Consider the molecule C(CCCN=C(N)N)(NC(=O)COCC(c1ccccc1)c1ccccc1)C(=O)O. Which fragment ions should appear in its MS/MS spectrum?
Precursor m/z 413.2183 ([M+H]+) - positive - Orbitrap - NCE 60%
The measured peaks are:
above 30% of base peak: 70.0649, 103.0540, 165.0699, 166.0777, 181.1012
5-30%: 91.0540, 153.0697, 179.0856
below 5%: 60.0554, 71.0489, 76.0391, 112.0867, 115.0864, 128.0704, 141.0699, 174.0761
